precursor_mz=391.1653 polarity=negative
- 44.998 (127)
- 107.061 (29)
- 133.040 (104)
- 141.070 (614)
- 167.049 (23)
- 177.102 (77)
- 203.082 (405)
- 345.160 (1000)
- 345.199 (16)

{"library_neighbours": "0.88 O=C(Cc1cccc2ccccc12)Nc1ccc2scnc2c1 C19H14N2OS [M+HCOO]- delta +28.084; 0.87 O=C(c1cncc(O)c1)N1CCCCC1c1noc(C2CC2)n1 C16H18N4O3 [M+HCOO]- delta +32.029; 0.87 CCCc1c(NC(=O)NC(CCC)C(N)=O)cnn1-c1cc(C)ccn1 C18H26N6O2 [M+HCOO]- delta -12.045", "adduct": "[M+HCOO]-", "formula": "C22H22N2O2", "smiles": "CC(C)C(=O)Nc1cccc(NC(=O)Cc2cccc3ccccc23)c1", "instrument": "Orbitrap ID-X", "collision_energy": "merged NCE 15/20/60"}
